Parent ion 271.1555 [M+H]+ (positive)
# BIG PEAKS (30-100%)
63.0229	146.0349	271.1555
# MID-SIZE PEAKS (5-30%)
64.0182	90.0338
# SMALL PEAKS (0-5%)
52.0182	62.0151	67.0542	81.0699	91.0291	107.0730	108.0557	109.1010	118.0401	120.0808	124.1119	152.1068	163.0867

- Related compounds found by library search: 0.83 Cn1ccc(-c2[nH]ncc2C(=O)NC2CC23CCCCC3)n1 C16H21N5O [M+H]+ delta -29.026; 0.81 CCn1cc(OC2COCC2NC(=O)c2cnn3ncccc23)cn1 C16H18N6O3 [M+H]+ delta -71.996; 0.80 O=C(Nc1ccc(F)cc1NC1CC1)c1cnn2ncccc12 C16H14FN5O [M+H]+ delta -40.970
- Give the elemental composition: C15H18N4O
- Precursor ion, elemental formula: C15H19N4O+
- Identify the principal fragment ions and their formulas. 146.0349 C7H4N3O+, 90.0338 C6H4N+, 64.0182 C4H2N+, 63.0229 C5H3+
- 2D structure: O=C(c1cnn2ncccc12)N1CCC2(CCC2)CC1
- MS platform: Orbitrap ID-X, MSn scans merged into one pseudo-MS2
- Which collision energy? merged NCE 20/30/40/60
